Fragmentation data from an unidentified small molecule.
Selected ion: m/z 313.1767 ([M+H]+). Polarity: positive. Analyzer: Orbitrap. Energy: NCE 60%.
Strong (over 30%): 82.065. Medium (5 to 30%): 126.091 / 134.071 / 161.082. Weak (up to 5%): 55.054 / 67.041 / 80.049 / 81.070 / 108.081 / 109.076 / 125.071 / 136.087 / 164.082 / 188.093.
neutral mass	312.1699
precursor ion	C16H21N6O+
fragments	188.093 C9H10N5+; 134.071 C7H8N3+; 125.071 C6H9N2O+; 82.065 C5H8N+
formula	C16H20N6O
rdbe	10
groups	secondary amine, pyrrolidine, pyrazole, pyrimidine
smiles	Cc1cc(C)n2ncc(-c3noc(CCC4CCNC4)n3)c2n1
